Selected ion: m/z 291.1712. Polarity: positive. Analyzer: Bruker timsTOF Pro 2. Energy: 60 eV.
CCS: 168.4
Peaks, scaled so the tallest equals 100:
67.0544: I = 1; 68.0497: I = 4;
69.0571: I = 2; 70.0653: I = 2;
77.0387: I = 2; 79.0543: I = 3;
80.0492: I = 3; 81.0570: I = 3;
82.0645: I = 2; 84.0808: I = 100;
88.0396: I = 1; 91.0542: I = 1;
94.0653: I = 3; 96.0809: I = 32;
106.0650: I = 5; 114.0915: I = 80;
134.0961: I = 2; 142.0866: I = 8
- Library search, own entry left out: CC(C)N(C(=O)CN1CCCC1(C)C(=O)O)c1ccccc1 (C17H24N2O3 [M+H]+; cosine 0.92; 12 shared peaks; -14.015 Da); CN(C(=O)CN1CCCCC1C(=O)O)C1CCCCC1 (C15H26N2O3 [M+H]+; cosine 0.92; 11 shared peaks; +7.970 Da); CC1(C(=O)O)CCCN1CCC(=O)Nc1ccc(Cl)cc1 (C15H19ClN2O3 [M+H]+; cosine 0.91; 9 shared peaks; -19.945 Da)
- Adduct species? [M+H]+
- Monoisotopic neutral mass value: 290.1630
- Elemental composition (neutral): C16H22N2O3
- Top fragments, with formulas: 114.0915 C6H12NO+; 96.0809 C6H10N+; 84.0808 C5H10N+
- Predicted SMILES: CCN(C(=O)CN1CCCCC1C(=O)O)c1ccccc1
